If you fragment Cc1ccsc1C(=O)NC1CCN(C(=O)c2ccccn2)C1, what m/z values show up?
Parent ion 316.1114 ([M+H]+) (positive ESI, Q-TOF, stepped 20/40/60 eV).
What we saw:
mz:125.006 h:100
mz:316.112 h:28
mz:78.034 h:9
mz:97.011 h:7
mz:175.087 h:5
mz:106.029 h:3
mz:193.098 h:3
mz:218.093 h:2
